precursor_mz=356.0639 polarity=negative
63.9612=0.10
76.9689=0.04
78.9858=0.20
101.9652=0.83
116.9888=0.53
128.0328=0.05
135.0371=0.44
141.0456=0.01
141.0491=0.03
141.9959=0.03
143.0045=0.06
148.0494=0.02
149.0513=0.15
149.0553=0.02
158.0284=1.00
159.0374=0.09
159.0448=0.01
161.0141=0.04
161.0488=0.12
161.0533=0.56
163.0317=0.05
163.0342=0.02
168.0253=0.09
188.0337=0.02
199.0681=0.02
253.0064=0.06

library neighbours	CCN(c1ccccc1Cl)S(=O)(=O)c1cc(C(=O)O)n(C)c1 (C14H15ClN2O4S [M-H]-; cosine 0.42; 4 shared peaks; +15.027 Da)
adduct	[M-H]-
formula	C13H13F2N5O3S
precursor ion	C13H12F2N5O3S-
smiles	C1(n2nnnc2CS(=O)(=O)CC(=O)Nc2ccc(F)cc2F)CC1
instrument	Bruker timsTOF Pro 2
collision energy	60 eV
ccs	170.2
